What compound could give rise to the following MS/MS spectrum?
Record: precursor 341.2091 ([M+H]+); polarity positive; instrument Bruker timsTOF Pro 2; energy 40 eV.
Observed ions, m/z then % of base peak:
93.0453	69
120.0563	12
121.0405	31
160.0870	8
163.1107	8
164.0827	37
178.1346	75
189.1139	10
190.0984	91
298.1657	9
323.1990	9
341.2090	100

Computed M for [M+H]+: 341.2091 - 1.0073 = 340.2018
Of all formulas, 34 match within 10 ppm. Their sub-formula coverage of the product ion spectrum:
C15H25FN6O2 -1.4 ppm, 97%
C18H24N6O +2.0 ppm, 100%
C16H29N4O2P -2.9 ppm, 97%
C15H28N6OS -8.0 ppm, 95%
C18H24N6O is favoured by the fragmentation data (+2.0 ppm; RDBE 10).
Breaking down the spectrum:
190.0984 C10H12N3O+, loss of C8H13N3
189.1139 C10H13N4+, loss of C8H12N2O
178.1346 C10H16N3+, loss of C8H9N3O
164.0827 C8H10N3O+, loss of C10H15N3
121.0405 C6H5N2O+, loss of C12H20N4
120.0563 C6H6N3+, loss of C12H19N3O
93.0453 C5H5N2+, loss of C13H20N4O
Parts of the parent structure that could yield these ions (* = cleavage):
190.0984 *CCN(CC*)C(=O)c1cnc(C)cn1
121.0405 *C(=O)c1cnc(C)cn1
93.0453 *c1cnc(C)cn1
Top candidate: 4-methyl-6-[4-(5-methylpyrazine-2-carbonyl)piperazin-1-yl]-2-(propan-2-yl)pyrimidine, C18H24N6O, SMILES Cc1cnc(C(=O)N2CCN(c3cc(C)nc(C(C)C)n3)CC2)cn1
